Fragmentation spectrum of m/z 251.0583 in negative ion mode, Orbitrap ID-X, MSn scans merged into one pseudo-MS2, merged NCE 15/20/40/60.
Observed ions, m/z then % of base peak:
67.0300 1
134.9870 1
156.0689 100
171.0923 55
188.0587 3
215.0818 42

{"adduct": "[M+Cl]-", "candidate_formulas": "C7H13ClN6 (-0.6 ppm), C7H12F4N2O (+1.5 ppm), C9H16ClF3 (-1.7 ppm), C12H12N2O2 (-4.5 ppm)", "formula": "C12H12N2O2", "fragments": "215.0818 C12H11N2O2-, 171.0923 C11H11N2-, 156.0689 C10H8N2-", "smiles": "CCc1[nH]c(-c2ccccc2)nc1C(=O)O"}
